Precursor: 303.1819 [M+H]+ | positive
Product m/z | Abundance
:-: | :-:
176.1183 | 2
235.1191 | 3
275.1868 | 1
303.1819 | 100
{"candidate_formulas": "C16H22N4O2 (+1.2 ppm), C13H23FN4O3 (-2.6 ppm), C11H23ClN8 (+4.0 ppm), C15H27ClN2O2 (-4.9 ppm); 10 CHNOPSFCl formulas within 5 ppm", "formula": "C16H22N4O2", "class": "Organic acids and derivatives > Carboxylic acids and derivatives > Amino acids, peptides, and analogues", "smiles": "C(C)(C)(C=C)c1[nH]cnc1C=C1NC(=O)C(C(C)C)NC1=O", "name": "Aurantiamine", "main_genus": "Penicillium", "instrument": "Orbitrap ID-X", "collision_energy": "NCE 20%"}
